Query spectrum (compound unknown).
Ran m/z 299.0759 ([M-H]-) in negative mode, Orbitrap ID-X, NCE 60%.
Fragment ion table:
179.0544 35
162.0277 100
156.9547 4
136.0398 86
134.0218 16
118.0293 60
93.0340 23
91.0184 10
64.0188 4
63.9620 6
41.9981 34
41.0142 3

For [M-H]- the neutral molecule weighs 299.0759 + 1.0073 = 300.0832.
5 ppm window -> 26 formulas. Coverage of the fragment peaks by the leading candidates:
C10H8N10O2 0.0 ppm, 97%
C12H11F3N4O2 -0.8 ppm, 97%
C8H18FN4O3PS +3.5 ppm, 79%
C9H12N6O6 +4.5 ppm, 97%
C9H12F4N4O3 -4.6 ppm, 82%
C12H11F3N4O2 and C10H8N10O2 tie on the fragments. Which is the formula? C12H11F3N4O2 (-0.8 ppm, RDBE 8).
Major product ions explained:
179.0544 C5H6F3N4-, loss of C7H4O2
162.0277 C5H3F3N3-, loss of C7H7NO2
136.0398 C7H6NO2-, loss of C5H4F3N3
118.0293 C7H4NO-, loss of C5H6F3N3O
93.0340 C6H5O-, loss of C6H5F3N4O
91.0184 C6H3O-, loss of C6H7F3N4O
41.9981 CNO-, loss of C11H10F3N3O; cyanate
The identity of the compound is CC(NC(=O)c1ccccc1O)c1nc(C(F)(F)F)n[nH]1, formula C12H11F3N4O2.
